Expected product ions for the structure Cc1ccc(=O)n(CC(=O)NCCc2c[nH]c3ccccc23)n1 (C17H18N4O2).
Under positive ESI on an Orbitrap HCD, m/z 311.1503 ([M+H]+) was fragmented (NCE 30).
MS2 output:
+++, over 30%: [151.0501 [C7H7N2O2+] / 144.0806 [C10H10N+] / 123.0551 [C6H7N2O+]]
++, 5 to 30%: [141.0657 / 111.0550 [C5H7N2O+]]
